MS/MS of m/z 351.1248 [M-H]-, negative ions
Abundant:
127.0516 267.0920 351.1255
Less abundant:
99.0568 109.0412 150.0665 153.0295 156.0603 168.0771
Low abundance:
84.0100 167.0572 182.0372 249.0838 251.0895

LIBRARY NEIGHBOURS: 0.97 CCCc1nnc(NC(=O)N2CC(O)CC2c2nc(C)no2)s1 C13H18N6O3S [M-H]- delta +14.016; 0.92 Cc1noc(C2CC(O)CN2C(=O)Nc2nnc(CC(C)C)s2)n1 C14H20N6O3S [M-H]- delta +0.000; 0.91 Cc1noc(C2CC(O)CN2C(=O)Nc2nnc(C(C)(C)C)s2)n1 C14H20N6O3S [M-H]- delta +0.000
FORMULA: C14H20N6O3S
SMILES: CCCCc1nnc(NC(=O)N2CC(O)CC2c2nc(C)no2)s1
NAME: (2R,4R)-N-(5-butyl-1,3,4-thiadiazol-2-yl)-4-hydroxy-2-(3-methyl-1,2,4-oxadiazol-5-yl)pyrrolidine-1-carboxamide
INSTRUMENT: Bruker timsTOF Pro 2
COLLISION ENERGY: 20 eV
CCS: 192.2
